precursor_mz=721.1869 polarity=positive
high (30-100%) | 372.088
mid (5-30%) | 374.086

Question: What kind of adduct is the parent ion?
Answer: [2M+Na]+
Question: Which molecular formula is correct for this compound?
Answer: C17H19NO5S
Question: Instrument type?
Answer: Bruker timsTOF Pro 2
Question: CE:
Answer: 20 eV
Question: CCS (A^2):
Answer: 246.2
